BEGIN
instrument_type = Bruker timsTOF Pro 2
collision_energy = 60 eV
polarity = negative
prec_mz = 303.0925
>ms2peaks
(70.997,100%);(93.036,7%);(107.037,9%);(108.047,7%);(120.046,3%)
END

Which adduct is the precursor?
[M-H]-
What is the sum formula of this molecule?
C14H16N4O2S
Can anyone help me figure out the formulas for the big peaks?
108.047 C6H6NO-, 93.036 C6H5O-
Rings/DBs:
9
Suggested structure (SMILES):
Cc1nnsc1C(=O)N1CCN(c2ccccc2O)CC1
